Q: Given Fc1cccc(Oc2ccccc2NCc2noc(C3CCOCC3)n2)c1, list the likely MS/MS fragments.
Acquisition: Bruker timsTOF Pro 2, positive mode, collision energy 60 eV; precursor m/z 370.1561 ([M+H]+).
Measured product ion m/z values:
77.0392 [9] 104.0495 [10](C7H6N+) 109.0451 [100](C7H6F+) 119.0607 [13](C7H7N2+) 120.0448 [18](C7H6NO+) 130.0534 [18] 146.0716 [32](C8H8N3+) 167.0735 [15](C12H9N+) 168.0807 [10](C12H10N+) 170.0528 [11](C12H7F+) 198.0717 [21](C13H9FN+) 199.0603 [13]
